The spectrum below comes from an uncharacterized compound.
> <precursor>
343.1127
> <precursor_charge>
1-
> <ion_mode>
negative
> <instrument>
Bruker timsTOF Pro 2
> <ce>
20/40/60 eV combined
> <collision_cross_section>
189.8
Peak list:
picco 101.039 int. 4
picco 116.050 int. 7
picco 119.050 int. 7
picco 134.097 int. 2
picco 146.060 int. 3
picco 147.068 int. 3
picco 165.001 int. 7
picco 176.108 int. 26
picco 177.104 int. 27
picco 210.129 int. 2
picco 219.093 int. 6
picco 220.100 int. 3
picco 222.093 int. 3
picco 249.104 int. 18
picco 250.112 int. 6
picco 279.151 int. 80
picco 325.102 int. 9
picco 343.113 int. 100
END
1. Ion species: [M-H]-
2. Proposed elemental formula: C18H20N2O3S
3. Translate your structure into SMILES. CCN(C)c1ccc(C(=O)NC2CS(=O)(=O)c3ccccc32)cc1
